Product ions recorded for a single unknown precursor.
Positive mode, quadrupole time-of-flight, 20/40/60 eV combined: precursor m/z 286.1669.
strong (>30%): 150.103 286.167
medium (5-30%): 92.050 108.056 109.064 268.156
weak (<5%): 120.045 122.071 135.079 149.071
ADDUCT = [M+H]+
NEUTRAL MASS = 285.1590
FORMULA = C15H19N5O
SMILES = Cc1cncc(C(=O)NCCc2nnc3n2CCCC3)c1
